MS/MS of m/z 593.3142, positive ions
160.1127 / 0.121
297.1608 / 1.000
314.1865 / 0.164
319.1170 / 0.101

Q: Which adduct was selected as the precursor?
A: [2M+H]+
Q: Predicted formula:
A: C18H20N2O2
Q: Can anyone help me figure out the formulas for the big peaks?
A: 297.1608 C18H21N2O2+; 160.1127 C11H14N+
Q: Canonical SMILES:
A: COc1ccc(C(=O)N2CCC(c3ccccc3)CC2)cn1
Q: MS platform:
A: Bruker timsTOF Pro 2
Q: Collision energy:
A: stepped 20/40/60 eV
Q: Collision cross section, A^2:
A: 246.0
